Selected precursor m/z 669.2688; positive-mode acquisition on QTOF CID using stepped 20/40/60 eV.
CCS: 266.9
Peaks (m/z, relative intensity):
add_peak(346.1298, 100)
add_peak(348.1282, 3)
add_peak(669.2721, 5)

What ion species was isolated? [2M+Na]+
Which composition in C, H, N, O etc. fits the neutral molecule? C16H22ClN3O2
